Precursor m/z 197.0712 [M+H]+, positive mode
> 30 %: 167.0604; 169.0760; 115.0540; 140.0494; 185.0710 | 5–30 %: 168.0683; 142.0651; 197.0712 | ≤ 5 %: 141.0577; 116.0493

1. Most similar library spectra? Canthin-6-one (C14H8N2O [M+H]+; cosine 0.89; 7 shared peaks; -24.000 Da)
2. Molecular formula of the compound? C12H8N2O
3. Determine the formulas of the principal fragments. 169.0760 C11H9N2+, 168.0683 C11H8N2+, 167.0604 C11H7N2+
4. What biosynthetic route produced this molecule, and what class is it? Alkaloids; Tryptophan alkaloids; Carboline alkaloids
5. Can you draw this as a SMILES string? O=Cc1nccc2c1[nH]c1ccccc12
6. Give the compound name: 9H-pyrido[3,4-b]indole-1-carbaldehyde
7. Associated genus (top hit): Picrasma
8. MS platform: Orbitrap ID-X
9. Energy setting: 60% (normalized)
